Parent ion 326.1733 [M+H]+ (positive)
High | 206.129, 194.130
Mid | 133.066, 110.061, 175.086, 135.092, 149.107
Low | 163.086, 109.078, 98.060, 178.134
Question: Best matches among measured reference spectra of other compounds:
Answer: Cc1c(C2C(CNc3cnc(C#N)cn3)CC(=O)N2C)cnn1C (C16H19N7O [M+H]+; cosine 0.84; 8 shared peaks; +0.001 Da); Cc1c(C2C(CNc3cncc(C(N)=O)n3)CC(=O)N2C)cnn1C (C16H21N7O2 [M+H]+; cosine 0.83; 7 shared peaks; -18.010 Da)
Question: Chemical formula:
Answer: C16H19N7O
Question: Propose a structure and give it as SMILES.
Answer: Cc1c(C2C(CNc3nccnc3C#N)CC(=O)N2C)cnn1C
Question: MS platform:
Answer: Bruker timsTOF Pro 2
Question: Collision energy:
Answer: 20 eV
Question: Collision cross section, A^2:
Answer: 176.7
